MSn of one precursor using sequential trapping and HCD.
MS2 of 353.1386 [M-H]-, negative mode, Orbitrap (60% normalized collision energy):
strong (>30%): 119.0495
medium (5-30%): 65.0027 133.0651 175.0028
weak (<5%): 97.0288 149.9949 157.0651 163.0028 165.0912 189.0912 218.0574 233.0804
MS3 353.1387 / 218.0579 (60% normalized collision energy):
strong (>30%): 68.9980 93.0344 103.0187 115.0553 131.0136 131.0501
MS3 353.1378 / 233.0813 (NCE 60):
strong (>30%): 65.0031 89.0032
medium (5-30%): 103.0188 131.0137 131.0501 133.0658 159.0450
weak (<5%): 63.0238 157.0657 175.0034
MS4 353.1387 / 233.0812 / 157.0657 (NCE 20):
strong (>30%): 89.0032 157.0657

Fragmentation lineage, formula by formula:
C21H21O5-, minus C9H11O gives C12H10O4-
C21H21O5-, minus C8H8O gives C13H13O4-, minus C2H4O3 gives C11H9O-
1. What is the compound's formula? C21H22O5
2. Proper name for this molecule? Isoxanthohumol(Sophora)
3. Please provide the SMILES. COc1cc(O)c(CC=C(C)C)c2c1C(=O)CC(c1ccc(O)cc1)O2
4. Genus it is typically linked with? Humulus
